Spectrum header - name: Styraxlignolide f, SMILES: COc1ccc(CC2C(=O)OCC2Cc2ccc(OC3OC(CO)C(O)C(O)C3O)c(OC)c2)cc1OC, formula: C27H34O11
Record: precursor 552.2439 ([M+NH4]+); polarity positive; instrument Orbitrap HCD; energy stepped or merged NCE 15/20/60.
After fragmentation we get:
m/z | norm. int.
373.1644 | 1.00
137.0595 | 0.82
355.1538 | 0.39
151.0751 | 0.11
177.0909 | 0.11
323.1278 | 0.06
85.0280 | 0.06
305.1178 | 0.05
